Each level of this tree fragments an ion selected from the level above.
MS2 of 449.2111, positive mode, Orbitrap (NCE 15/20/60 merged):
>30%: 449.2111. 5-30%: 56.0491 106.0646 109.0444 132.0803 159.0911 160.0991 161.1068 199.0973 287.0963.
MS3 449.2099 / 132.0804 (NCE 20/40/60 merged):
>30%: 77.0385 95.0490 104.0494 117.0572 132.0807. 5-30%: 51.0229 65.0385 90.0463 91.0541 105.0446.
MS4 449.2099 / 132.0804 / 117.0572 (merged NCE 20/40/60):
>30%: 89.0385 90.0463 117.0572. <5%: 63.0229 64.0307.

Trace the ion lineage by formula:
C24H29N6OS+, minus C15H19N5OS gives C9H10N+, minus CH3 gives C8H7N+
State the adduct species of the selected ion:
[M+H]+
Anyone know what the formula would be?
C24H28N6OS
Which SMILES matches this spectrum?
O=C(Cn1ccnc1-c1ccnc(N2CCSCC2)c1)N1CCN(c2ccccc2)CC1
Library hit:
1-(4-PHENYLPIPERAZIN-1-YL)-2-{2-[2-(THIOMORPHOLIN-4-YL)PYRIDIN-4-YL]-1H-IMIDAZOL-1-YL}ETHAN-1-ONE
